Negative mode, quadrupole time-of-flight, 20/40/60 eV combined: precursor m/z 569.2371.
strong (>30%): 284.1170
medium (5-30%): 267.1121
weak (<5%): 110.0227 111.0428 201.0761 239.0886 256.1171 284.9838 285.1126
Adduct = [2M-H]-
Formula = C14H15N5O2
Fragments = 284.1170 C14H14N5O2-
